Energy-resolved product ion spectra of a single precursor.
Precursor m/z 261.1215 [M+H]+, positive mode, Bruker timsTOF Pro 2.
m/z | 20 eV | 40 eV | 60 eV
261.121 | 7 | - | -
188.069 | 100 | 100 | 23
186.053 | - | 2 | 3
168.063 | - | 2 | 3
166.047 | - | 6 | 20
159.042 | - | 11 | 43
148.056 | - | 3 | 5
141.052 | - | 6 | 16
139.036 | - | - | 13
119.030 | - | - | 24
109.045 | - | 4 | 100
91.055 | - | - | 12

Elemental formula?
C12H15F3N2O
Any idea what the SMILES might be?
CCNC(=O)CNc1cccc(C(F)(F)F)c1C
Name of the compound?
N-ethyl-2-{[2-methyl-3-(trifluoromethyl)phenyl]amino}acetamide
